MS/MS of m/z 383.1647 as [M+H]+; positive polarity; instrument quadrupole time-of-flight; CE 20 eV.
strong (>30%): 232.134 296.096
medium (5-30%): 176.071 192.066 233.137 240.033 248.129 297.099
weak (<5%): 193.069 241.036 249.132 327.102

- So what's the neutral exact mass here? 382.1562
- Assign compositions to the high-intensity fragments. 296.096 C14H18NO4S+; 240.033 C10H10NO4S+; 232.134 C14H18NO2+; 176.071 C10H10NO2+
- What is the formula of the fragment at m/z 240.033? C10H10NO4S+
- Which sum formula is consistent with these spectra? C18H26N2O5S
- Best-matching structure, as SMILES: CC(C)(C)OC(=O)CN1CCc2cc(S(=O)(=O)N3CCOCC3)ccc21
- Name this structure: tert-butyl 2-[5-(morpholine-4-sulfonyl)-2,3-dihydro-1H-indol-1-yl]acetate
